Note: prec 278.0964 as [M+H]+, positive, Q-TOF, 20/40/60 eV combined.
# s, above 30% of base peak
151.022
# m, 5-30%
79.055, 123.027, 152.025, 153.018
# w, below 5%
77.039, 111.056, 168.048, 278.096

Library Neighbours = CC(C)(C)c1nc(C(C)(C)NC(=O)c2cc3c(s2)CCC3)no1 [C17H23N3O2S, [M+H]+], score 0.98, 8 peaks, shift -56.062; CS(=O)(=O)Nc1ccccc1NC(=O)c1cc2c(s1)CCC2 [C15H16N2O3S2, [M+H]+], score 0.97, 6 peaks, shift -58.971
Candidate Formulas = C13H15N3O2S (+2.3 ppm), C12H17ClFNO3 (+3.7 ppm), C11H17FNO4P (+4.3 ppm), C7H18Cl2FN5O (+6.8 ppm), C15H13F2NO2 (-8.3 ppm); 31 CHNOPSFCl formulas within 10 ppm
Formula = C13H15N3O2S
Smiles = Cc1noc(CCNC(=O)c2cc3c(s2)CCC3)n1
